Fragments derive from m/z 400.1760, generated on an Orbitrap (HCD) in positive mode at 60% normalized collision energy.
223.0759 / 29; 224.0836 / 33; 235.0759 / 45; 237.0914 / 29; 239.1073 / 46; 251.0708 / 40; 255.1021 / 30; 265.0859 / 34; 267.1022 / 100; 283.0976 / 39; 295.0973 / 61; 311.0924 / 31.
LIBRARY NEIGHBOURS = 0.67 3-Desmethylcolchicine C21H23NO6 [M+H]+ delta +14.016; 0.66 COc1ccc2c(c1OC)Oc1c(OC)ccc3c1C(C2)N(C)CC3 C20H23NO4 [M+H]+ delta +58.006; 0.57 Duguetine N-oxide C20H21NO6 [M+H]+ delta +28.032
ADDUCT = [M+H]+
NEUTRAL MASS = 399.1682
FORMULA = C22H25NO6
FRAGMENTS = 295.0973 C18H15O4+, 283.0976 C17H15O4+, 267.1022 C17H15O3+, 265.0859 C17H13O3+, 251.0708 C16H11O3+, 239.1073 C16H15O2+, 235.0759 C16H11O2+, 224.0836 C15H12O2+
CLASS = Tropones
NP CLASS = Alkaloids / Tyrosine alkaloids
NAME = colchicine
SMILES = COc1cc2c(c(OC)c1OC)-c1ccc(OC)c(=O)cc1C(NC(C)=O)CC2
MAIN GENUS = Colchicum
